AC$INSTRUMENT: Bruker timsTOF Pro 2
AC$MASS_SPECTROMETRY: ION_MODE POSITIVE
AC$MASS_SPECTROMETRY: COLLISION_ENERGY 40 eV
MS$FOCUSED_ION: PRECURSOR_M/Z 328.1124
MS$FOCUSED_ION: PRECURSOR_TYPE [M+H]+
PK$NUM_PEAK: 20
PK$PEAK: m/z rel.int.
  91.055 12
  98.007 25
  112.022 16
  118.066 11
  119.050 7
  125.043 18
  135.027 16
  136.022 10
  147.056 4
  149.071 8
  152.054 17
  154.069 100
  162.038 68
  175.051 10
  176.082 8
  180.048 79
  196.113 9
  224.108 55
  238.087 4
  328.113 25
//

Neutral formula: C17H17N3O2S
Annotation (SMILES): O=C1NCc2ccc(NC(=O)c3scnc3C3CCCC3)cc21
